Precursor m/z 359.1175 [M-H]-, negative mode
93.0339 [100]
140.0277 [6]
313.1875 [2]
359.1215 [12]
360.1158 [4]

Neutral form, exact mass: 360.1241. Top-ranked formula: C19H21ClN2O3. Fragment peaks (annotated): 140.0277 C7H7ClN-; 93.0339 C6H5O-. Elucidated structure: O=C(O)c1ccccc1OCCN1CCN(c2ccc(Cl)cc2)CC1. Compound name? 2-{2-[4-(4-chlorophenyl)piperazin-1-yl]ethoxy}benzoic acid. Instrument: Bruker timsTOF Pro 2. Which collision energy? stepped 20/40/60 eV. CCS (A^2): 200.7.
